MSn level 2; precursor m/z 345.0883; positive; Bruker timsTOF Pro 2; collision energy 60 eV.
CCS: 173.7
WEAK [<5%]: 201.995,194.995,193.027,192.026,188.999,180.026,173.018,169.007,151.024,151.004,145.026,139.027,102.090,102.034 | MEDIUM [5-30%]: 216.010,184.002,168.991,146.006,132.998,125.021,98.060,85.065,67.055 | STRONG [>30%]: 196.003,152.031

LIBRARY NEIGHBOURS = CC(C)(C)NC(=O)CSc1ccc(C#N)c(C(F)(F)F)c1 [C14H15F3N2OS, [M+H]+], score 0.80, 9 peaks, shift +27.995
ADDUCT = [M+H]+
FORMULA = C15H15F3N2O2S
SMILES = N#Cc1ccc(SCC(=O)NC2CCOCC2)cc1C(F)(F)F
